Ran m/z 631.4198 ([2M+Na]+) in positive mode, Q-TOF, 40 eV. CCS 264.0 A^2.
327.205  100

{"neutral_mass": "304.2151", "formula": "C18H28N2O2"}
